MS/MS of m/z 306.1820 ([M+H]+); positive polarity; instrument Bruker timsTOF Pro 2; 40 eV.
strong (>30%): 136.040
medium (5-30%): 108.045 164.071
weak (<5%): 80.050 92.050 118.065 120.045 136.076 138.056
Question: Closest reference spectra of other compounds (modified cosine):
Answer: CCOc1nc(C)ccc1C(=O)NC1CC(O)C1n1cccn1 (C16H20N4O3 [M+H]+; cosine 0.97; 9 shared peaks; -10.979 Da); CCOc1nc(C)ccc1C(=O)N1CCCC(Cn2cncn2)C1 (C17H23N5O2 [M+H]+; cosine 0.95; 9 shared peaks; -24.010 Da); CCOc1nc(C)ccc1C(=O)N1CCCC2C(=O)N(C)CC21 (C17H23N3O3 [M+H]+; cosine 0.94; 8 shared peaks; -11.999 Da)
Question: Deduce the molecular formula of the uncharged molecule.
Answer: C16H23N3O3
Question: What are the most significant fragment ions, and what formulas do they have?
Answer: 164.071 C9H10NO2+, 136.040 C7H6NO2+, 108.045 C6H6NO+
Question: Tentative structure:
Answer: CCOc1nc(C)ccc1C(=O)N1CC2OCCN(C)C2C1
